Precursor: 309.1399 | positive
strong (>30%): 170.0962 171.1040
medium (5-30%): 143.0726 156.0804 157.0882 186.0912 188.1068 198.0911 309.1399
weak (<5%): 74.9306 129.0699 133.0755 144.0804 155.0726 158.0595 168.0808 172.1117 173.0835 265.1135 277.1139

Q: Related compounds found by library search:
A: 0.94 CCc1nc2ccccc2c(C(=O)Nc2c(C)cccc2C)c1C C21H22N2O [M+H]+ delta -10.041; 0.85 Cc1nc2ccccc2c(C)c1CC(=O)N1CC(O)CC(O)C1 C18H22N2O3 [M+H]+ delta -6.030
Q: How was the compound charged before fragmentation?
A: [M+H]+
Q: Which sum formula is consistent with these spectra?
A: C19H17FN2O
Q: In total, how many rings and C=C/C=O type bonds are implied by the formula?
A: 12
Q: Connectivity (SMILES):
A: CCc1nc2ccccc2c(C(=O)Nc2ccc(F)cc2)c1C
Q: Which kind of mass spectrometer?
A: Orbitrap ID-X
Q: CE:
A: NCE 60%
